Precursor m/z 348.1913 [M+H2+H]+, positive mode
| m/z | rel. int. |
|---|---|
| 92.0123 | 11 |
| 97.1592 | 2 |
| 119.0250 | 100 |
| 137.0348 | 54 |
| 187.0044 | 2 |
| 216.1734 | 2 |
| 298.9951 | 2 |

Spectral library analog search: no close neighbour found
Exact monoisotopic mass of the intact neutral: 345.1689
Top-ranked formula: C18H23N3O4
Degrees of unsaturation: 9
SMILES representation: CC(C)COc1ccc(NC(=O)N2CCOC(c3ccco3)C2)cn1
MS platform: Bruker timsTOF Pro 2
Energy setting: 60 eV
Collision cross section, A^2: 193.8
